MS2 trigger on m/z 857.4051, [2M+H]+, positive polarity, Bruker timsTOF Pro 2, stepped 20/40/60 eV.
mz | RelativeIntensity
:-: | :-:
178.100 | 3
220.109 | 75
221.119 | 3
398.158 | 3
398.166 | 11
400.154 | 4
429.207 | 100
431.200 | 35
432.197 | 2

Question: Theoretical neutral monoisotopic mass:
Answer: 428.1979
Question: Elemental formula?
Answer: C23H29ClN4O2
Question: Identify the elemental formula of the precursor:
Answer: C46H59Cl2N8O4+
Question: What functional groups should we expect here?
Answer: amide, lactam, benzene ring, pyrazole, aryl chloride
Question: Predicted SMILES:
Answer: C1CCC(CNC(=O)C2CCC(=O)N(C)C2c2cnn(C)c2)(c2cccc(Cl)c2)C1
